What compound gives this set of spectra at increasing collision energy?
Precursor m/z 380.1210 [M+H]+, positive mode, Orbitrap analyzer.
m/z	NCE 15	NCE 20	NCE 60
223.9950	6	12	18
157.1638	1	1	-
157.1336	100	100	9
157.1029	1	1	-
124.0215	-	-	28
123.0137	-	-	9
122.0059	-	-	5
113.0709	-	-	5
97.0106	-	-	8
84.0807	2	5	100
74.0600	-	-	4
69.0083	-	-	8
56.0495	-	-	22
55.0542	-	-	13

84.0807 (C5H10N+) becomes the base peak at high energy, while 157.1336 (C8H17N2O+) holds that role at low energy.
Which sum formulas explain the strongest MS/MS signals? 223.9950 C8H6N3OS2+, 157.1336 C8H17N2O+, 84.0807 C5H10N+, 56.0495 C3H6N+, 55.0542 C4H7+. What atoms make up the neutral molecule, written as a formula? C16H21N5O2S2. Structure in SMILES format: CC(=O)N(C)C1CCN(C(=O)Nc2nc(-c3sccc3C)ns2)CC1. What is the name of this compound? 4-(N-methylacetamido)-N-[3-(3-methylthiophen-2-yl)-1,2,4-thiadiazol-5-yl]piperidine-1-carboxamide.
